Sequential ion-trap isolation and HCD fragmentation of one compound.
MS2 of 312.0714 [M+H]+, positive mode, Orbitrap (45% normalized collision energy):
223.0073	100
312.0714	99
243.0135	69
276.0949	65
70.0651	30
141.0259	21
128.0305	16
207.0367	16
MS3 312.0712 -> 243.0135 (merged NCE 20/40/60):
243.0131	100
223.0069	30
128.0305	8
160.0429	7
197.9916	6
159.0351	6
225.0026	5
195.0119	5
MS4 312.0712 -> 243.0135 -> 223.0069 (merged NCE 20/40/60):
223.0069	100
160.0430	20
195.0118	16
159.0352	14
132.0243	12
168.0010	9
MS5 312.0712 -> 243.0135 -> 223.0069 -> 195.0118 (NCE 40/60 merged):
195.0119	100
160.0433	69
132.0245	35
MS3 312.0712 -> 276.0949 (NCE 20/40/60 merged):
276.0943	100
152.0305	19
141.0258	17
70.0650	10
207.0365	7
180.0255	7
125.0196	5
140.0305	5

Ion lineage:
C14H13ClF2N3O+ -(C4H7N)-> C10H6ClF2N2O+ -(FH)-> C10H5ClFN2O+ -(CO)-> C9H5ClFN2+
C14H13ClF2N3O+ -(ClH)-> C14H12F2N3O+
FORMULA: C14H12ClF2N3O
SMILES: O=c1c(Cl)c(N2CCCC2)cnn1-c1ccc(F)cc1F
